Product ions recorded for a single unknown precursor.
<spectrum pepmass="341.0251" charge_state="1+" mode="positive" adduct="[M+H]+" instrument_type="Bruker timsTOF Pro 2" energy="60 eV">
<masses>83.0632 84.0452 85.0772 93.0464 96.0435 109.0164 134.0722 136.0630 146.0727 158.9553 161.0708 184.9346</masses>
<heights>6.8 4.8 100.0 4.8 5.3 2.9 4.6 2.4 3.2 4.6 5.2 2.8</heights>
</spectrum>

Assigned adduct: [M+H]+. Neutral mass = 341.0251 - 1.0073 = 340.0178 Da.
Allowing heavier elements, C12H13BrN4O3 fits at +2.1 ppm (RDBE 8).
Breaking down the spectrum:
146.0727 C8H8N3+, loss of C4H6BrNO3
134.0722 C7H8N3+, loss of C5H6BrNO3
96.0435 C5H6NO+, loss of C7H8BrN3O2
93.0464 C5H5N2+, loss of C7H9BrN2O3
85.0772 C4H9N2+, loss of C8H5BrN2O3
84.0452 C4H6NO+, loss of C8H8BrN3O2
Substructures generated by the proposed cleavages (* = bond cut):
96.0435 *CCN(C*)C(C)=O
85.0772 *N1CCC(*)(N)C1
With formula C12H13BrN4O3, the structure that explains the spectrum is CC(=O)N1CCC(N)(c2nc(-c3ccc(Br)o3)no2)C1.
